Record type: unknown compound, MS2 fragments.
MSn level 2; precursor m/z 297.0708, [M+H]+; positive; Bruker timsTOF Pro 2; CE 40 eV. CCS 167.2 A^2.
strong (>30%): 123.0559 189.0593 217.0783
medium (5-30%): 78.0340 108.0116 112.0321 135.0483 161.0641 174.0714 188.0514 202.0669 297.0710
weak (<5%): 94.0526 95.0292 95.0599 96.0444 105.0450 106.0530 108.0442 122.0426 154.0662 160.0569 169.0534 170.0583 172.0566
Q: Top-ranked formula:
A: C13H13FN2O3S
Q: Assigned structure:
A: CS(=O)(=O)NCc1ccc(Oc2cccc(F)c2)nc1
